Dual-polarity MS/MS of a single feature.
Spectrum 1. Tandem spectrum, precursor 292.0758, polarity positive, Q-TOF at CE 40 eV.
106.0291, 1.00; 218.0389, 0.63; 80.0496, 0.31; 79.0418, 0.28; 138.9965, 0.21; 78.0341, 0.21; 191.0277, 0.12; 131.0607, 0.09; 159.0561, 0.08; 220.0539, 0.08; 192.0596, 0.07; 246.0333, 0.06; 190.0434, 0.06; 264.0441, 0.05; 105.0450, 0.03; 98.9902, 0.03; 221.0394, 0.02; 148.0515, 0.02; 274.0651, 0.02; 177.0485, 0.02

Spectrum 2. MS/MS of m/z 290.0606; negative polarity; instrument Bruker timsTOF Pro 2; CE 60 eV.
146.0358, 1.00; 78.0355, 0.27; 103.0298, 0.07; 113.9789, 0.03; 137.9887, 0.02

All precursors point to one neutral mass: 291.0685 from 292.0758 as [M+H]+; 291.0679 from 290.0606 as [M-H]-.
FORMULA	C13H13N3O3S
FRAGMENTS	from the [M-H]- precursor, 103.0298 C6H3N2-; 78.0355 C5H4N-
SMILES	CCOC(=O)Cc1csc(NC(=O)c2ccncc2)n1
